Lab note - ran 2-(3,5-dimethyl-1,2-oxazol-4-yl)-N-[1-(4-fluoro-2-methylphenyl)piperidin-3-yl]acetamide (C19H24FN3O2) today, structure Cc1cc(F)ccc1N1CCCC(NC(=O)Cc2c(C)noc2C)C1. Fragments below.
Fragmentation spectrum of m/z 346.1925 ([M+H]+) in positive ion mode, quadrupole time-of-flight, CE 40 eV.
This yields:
mz=84.0814 int=73 [C5H10N+]; mz=110.0603 int=43 [C6H8NO+]; mz=136.0560 int=109 [C8H7FN+]; mz=138.0718 int=42 [C8H9FN+]; mz=149.0640 int=34 [C9H8FN+]; mz=150.0717 int=40 [C9H9FN+]; mz=164.0874 int=162 [C10H11FN+]; mz=177.0953 int=107 [C11H12FN+]; mz=180.1023 int=22 [C10H14NO2+]; mz=190.1032 int=43 [C12H13FN+]; mz=192.1188 int=1000 [C12H15FN+]; mz=221.1289 int=174 [C12H17N2O2+]
Ion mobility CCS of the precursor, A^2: 184.8
